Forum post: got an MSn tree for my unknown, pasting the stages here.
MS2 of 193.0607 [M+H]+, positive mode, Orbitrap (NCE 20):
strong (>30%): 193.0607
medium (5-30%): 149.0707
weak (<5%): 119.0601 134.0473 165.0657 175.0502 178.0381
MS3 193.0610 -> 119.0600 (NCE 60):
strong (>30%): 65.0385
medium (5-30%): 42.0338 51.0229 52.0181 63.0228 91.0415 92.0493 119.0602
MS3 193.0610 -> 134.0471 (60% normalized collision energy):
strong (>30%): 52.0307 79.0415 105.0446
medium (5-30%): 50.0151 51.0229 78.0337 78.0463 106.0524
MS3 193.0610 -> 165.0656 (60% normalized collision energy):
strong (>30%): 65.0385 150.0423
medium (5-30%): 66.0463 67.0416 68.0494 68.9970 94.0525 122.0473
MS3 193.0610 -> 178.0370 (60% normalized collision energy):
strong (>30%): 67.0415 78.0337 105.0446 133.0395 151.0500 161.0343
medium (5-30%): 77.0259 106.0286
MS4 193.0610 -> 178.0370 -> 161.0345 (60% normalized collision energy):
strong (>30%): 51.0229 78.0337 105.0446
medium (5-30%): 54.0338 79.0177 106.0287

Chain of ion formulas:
C9H9N2O3+ -(C2H2O3)-> C7H7N2+
C9H9N2O3+ -(C2H3O2)-> C7H6N2O+
C9H9N2O3+ -(CO)-> C8H9N2O2+
C9H9N2O3+ -(CH3)-> C8H6N2O3+ -(HO)-> C8H5N2O2+
Which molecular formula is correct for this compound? C9H8N2O3. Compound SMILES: Cn1ncc2c(O)cc(C(=O)O)cc21. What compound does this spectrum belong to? 4-hydroxy-1-methyl-1H-indazole-6-carboxylic acid.
